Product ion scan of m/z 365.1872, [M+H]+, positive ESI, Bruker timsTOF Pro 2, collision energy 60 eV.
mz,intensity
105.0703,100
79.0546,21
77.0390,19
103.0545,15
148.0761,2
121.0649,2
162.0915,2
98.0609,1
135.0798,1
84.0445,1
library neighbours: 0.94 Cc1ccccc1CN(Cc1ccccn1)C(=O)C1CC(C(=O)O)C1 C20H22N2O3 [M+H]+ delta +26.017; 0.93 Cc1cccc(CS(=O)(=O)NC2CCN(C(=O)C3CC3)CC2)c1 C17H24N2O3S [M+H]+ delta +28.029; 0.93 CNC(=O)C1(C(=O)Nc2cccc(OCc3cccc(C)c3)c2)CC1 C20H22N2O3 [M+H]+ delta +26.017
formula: C22H24N2O3
diagnostic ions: 77.0390 = phenyl
smiles: Cc1ccc(CN2C(=O)CCC2C(=O)N2CCc3cc(O)ccc3C2)cc1
